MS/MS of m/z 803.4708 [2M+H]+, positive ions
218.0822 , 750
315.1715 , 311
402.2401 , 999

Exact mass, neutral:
401.2315
Top-ranked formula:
C22H31N3O4
Proposed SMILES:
O=C(Nc1cccc(C(=O)N2CCC(CN3CCOCC3)CC2)c1)C1CCCO1
Which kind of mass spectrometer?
Bruker timsTOF Pro 2
Collision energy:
60 eV
CCS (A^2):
285.0
